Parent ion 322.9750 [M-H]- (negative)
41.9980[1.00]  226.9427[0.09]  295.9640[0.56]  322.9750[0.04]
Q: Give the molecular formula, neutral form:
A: C9H8BrF3N4O
Q: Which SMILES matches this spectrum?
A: Cc1c(Br)c(C(F)(F)F)nn1CC(=O)NCC#N
Q: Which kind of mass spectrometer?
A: Orbitrap ID-X
Q: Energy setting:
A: 30% (normalized)
